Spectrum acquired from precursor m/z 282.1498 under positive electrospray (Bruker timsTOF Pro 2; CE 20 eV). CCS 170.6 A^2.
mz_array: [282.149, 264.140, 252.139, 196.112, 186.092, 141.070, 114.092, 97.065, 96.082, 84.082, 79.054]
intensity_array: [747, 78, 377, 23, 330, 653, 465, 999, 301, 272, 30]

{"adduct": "[M+H-H2O]+", "formula": "C18H21NO3", "smiles": "O=C(Cc1cccc2ccccc12)NCC1(O)CCOCC1"}
